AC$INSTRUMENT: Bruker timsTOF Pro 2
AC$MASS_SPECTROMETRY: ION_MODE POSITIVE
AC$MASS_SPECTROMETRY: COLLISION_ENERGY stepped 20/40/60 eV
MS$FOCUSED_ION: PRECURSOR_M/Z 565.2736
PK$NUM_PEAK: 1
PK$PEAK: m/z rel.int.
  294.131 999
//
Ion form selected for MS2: [2M+Na]+
Identify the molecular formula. C13H21NO5
Key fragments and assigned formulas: 294.131 C13H21NNaO5+
